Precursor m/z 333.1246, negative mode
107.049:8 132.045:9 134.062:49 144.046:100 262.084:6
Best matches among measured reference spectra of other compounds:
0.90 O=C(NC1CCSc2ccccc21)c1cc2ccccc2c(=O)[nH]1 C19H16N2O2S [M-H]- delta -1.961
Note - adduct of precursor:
[M-H]-
Give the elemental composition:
C20H18N2O3
Structural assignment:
Cc1cccc2c1OCCC2NC(=O)c1c[nH]c(=O)c2ccccc12
MS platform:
Bruker timsTOF Pro 2
Energy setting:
40 eV
Collision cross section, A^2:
204.0
